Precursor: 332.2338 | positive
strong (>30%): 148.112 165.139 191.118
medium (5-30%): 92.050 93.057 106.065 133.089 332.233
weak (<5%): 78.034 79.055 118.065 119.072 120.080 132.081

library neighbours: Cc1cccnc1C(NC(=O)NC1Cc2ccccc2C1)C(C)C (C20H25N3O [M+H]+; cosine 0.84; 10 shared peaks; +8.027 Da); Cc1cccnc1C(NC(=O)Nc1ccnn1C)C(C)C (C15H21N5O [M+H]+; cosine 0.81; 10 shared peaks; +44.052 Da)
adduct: [M+H]+
candidate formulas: C19H29N3O2 (+1.6 ppm), C14H29F4N3O (+5.6 ppm), C14H27F2N7 (-9.3 ppm); 13 CHNOPSFCl formulas within 10 ppm
formula: C19H29N3O2
smiles: CC(C)CC(NC(=O)NC1CCOC(C2CC2)C1)c1ccccn1
name: 3-(2-cyclopropyloxan-4-yl)-1-[3-methyl-1-(pyridin-2-yl)butyl]urea
instrument: Bruker timsTOF Pro 2
collision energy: stepped 20/40/60 eV
ccs: 188.6
